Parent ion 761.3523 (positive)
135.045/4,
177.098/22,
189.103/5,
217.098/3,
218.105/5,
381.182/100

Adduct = [2M+H]+
Neutral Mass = 380.1736
Formula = C22H24N2O4
Rdbe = 12
Smiles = CC1(C)Cc2cccc(OCC(=O)Nc3ccc4c(c3)CCCC(=O)N4)c2O1
Instrument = Bruker timsTOF Pro 2
Collision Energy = 20/40/60 eV combined
Ccs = 283.9
